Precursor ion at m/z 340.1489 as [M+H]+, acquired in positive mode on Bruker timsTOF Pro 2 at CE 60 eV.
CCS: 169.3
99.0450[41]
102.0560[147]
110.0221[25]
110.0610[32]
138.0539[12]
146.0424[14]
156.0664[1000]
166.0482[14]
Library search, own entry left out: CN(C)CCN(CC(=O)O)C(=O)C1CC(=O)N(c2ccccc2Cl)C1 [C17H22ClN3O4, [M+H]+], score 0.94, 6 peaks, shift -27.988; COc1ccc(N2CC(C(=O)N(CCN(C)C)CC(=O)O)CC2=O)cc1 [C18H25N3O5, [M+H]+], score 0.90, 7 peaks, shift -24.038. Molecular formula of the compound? C13H20F3N3O4. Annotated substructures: carboxylic acid, amide, lactam, tertiary amine, trifluoromethyl. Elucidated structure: CN(C)CCN(CC(=O)O)C(=O)C1CC(=O)N(CC(F)(F)F)C1.
